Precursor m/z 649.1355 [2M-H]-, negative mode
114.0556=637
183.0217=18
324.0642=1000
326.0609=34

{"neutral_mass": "325.0717", "formula": "C15H16ClNO5", "smiles": "O=C(O)C1CCN(C(=O)Cc2cc(Cl)c3c(c2)OCCO3)C1", "name": "1-[2-(8-chloro-2,3-dihydro-1,4-benzodioxin-6-yl)acetyl]pyrrolidine-3-carboxylic acid", "instrument": "Bruker timsTOF Pro 2", "collision_energy": "40 eV", "ccs": "231.0"}
